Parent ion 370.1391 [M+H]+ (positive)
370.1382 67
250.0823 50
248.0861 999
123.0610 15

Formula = C20H20FN3OS
Fragments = 250.0823 C12H13FN3S+; 248.0861 C12H14N3OS+
Name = 3-{[1-(4-fluorophenyl)ethyl]sulfanyl}-5-(2-methoxyphenyl)-4-(prop-2-en-1-yl)-4H-1,2,4-triazole
Smiles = C=CCn1c(SC(C)c2ccc(F)cc2)nnc1-c1ccccc1OC
Instrument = Bruker timsTOF Pro 2
Collision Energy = 20 eV
Ccs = 183.0
